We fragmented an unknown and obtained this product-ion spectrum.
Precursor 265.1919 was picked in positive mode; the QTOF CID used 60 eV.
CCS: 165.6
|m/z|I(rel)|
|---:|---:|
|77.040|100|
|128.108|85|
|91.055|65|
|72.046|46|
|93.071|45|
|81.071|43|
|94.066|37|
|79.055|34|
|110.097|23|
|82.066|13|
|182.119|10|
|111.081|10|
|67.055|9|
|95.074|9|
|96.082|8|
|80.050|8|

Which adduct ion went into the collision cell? [M+H]+. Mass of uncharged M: 264.1838. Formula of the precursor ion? C15H25N2O2+. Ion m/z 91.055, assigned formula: C7H7+. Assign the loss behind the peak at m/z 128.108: C8H11NO. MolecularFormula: C15H24N2O2. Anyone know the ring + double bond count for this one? 5. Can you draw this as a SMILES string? NC1C2CCC(C2)C1C(=O)N1CCC2(CCOC2)C1.
